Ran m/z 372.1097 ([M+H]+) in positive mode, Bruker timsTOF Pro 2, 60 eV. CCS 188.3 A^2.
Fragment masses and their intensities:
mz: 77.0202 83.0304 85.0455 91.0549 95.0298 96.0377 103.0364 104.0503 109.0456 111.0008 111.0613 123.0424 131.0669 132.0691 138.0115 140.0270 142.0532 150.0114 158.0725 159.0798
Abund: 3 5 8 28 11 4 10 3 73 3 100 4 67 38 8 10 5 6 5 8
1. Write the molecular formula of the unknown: C17H17ClF3N3O
2. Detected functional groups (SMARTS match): amide; benzene ring; pyrazole; trifluoromethyl; aryl chloride
3. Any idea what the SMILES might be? O=C(Nc1cnn(-c2ccccc2Cl)c1)C1CCC(C(F)(F)F)CC1
4. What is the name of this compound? N-[1-(2-chlorophenyl)-1H-pyrazol-4-yl]-4-(trifluoromethyl)cyclohexane-1-carboxamide
